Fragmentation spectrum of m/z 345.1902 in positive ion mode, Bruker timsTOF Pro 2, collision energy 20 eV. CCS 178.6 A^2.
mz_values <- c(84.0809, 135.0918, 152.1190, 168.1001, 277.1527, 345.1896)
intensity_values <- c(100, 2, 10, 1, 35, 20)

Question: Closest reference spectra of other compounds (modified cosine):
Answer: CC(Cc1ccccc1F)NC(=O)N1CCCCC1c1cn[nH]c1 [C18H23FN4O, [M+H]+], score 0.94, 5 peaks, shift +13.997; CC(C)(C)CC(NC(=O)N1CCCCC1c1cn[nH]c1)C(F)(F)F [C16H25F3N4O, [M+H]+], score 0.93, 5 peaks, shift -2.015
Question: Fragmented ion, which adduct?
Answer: [M+H]+
Question: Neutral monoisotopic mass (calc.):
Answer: 344.1824
Question: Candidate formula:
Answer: C16H23F3N4O
Question: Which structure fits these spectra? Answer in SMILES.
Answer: C(=O)(NC1CCC(C(F)(F)F)CC1)N1CCCCC1c1cn[nH]c1
